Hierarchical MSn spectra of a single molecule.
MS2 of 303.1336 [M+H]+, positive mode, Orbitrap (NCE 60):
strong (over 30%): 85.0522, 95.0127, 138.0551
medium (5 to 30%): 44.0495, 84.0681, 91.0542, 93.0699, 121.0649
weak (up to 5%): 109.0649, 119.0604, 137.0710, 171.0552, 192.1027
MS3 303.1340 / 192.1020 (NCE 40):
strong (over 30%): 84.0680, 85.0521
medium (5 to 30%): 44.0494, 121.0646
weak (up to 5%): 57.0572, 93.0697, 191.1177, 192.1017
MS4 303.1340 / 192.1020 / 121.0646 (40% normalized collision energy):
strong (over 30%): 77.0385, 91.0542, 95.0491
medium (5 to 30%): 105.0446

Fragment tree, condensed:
C16H19N2O4+, minus C5H5NO2 gives C11H14NO2+, minus C3H5NO gives C8H9O+
FORMULA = C16H18N2O4
SMILES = Cc1ccc(OCC(=O)NCCNC(=O)c2ccco2)cc1
